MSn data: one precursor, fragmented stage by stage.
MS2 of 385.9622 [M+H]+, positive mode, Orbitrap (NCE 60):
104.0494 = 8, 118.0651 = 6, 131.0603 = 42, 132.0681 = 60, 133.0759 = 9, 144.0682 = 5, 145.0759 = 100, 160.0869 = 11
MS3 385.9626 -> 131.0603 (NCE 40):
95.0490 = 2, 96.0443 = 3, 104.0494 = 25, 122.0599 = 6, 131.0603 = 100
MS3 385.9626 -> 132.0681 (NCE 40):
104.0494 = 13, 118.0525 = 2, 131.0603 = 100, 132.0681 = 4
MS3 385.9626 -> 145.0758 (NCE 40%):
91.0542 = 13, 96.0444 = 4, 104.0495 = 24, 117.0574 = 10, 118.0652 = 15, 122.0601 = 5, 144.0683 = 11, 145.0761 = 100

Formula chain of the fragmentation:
C13H13BrN3O2S2+ -(C5H6BrNO2S2)-> C8H7N2+
C13H13BrN3O2S2+ -(C5H5BrNO2S2)-> C8H8N2+
C13H13BrN3O2S2+ -(C4H4BrNO2S2)-> C9H9N2+
formula: C13H12BrN3O2S2
smiles: n1cccc2c(CCNS(=O)(=O)c3ccc(Br)s3)c[nH]c12
name: 5-BROMO-N-(2-{1H-PYRROLO[2,3-B]PYRIDIN-3-YL}ETHYL)THIOPHENE-2-SULFONAMIDE
